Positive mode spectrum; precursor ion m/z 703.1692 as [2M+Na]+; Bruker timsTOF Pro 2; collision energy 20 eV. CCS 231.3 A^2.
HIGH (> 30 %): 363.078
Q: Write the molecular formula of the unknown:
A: C15H17FN2O4S
Q: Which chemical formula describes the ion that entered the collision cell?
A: C30H34F2N4NaO8S2+
